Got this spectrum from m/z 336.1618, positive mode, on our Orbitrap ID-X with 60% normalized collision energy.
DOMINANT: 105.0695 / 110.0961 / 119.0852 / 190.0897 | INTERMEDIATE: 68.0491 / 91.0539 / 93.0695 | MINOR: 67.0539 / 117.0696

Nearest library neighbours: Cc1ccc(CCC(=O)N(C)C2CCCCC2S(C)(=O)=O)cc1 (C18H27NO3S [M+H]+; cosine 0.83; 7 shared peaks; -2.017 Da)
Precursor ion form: [M+H]+
Which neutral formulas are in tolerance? C18H25NO3S (-3.0 ppm), C16H24F3NOS (+4.3 ppm), C8H20F3N7O4 (+4.9 ppm); 21 CHNOPSFCl formulas within 5 ppm
Assigned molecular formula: C18H25NO3S
Give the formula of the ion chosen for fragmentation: C18H26NO3S+
What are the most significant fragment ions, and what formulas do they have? 190.0897 C8H16NO2S+, 119.0852 C9H11+, 110.0961 C7H12N+, 105.0695 C8H9+, 93.0695 C7H9+, 91.0539 C7H7+, 68.0491 C4H6N+, 67.0539 C5H7+
Any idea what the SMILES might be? Cc1ccccc1CCC(=O)N1C2CCC1CC(S(C)(=O)=O)C2
